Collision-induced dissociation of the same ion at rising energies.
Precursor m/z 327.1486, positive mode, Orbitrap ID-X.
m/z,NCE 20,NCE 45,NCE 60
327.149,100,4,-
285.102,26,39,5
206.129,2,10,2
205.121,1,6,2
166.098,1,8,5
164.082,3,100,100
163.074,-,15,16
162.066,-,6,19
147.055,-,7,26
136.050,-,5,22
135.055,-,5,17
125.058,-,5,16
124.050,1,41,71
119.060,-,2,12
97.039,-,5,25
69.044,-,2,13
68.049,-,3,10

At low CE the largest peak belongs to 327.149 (C14H23N4O3S+); by high CE, 164.082 (C8H10N3O+) is largest.
Adduct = [M+H]+
Formula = C14H22N4O3S
Smiles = CCCOc1nccnc1N1CCC(NS(=O)(=O)C2CC2)C1
Name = N-[1-(3-PROPOXYPYRAZIN-2-YL)PYRROLIDIN-3-YL]CYCLOPROPANESULFONAMIDE
